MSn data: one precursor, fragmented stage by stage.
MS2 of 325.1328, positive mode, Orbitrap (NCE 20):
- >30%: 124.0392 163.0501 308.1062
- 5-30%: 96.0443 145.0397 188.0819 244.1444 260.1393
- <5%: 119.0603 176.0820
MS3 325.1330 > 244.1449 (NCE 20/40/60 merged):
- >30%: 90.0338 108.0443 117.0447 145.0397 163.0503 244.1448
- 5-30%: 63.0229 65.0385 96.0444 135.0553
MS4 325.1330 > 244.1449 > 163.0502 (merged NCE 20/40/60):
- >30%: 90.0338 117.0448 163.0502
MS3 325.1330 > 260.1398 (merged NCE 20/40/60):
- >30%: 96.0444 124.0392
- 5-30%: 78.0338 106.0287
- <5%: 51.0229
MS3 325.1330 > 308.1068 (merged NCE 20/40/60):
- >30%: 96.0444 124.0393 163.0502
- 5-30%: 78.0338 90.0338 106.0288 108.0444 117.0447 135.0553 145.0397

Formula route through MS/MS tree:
C14H21N4O3S+ -(H3NO2S)-> C14H18N3O+
C14H21N4O3S+ -(H3N)-> C14H18N3O3S+
1. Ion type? [M+H]+
2. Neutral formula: C14H20N4O3S
3. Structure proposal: CC(C)CCN(C)C(=O)c1nc(S(N)(=O)=O)c2ccccn12
